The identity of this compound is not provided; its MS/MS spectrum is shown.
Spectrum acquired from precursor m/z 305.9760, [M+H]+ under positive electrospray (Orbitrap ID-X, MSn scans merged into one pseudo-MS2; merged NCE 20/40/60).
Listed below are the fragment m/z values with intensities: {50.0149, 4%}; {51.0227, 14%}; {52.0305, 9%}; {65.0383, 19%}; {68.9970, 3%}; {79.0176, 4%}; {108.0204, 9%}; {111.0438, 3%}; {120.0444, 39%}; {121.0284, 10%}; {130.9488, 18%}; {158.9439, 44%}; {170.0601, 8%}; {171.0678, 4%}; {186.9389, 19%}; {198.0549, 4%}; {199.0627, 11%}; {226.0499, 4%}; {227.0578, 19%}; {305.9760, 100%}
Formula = C13H8BrNO3
Rdbe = 10
Smiles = Oc1ccc(-c2nc3cc(O)cc(Br)c3o2)cc1
